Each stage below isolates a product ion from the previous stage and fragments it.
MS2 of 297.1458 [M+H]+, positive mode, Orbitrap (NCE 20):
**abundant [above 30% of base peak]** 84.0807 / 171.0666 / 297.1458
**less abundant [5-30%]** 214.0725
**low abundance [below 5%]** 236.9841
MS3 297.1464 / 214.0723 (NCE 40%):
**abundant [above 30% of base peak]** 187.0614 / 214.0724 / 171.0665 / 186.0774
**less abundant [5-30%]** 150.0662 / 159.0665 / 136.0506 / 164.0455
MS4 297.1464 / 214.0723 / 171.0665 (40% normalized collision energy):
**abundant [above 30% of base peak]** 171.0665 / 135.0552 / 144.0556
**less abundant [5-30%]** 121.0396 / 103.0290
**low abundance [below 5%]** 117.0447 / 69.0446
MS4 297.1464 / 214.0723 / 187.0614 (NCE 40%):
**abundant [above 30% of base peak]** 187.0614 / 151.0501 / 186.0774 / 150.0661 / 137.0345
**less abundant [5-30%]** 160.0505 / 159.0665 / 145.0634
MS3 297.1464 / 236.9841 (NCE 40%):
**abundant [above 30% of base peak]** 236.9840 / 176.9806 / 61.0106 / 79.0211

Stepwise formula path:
C15H17N6O+, minus C5H9N gives C10H8N5O+, minus CHNO gives C9H7N4+
C15H17N6O+, minus C5H9N gives C10H8N5O+, minus CHN gives C9H7N4O+
FORMULA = C15H16N6O
SMILES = CN1CCCC1c1nc(-c2ccnc(-n3ccnc3)c2)no1
